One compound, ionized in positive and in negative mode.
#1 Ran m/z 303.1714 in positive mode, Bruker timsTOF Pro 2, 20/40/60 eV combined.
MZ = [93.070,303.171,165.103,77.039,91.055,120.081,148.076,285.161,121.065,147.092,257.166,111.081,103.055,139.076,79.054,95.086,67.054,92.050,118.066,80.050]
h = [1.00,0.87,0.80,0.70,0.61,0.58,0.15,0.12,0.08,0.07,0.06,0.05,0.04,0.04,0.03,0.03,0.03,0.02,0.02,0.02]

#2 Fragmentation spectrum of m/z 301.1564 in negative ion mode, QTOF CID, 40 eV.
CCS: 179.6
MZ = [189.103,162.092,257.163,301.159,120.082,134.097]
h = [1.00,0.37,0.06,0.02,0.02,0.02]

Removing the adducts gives 302.1641 from 303.1714 as [M+H]+, 302.1637 from 301.1564 as [M-H]-.
1. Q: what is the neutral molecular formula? C17H22N2O3
2. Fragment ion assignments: from the [M-H]- precursor, 189.103 C11H13N2O-, 162.092 C10H12NO-
3. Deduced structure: OC(=O)C1CC2CC(NC(=O)c3cccc(C(C)C)n3)C2C1
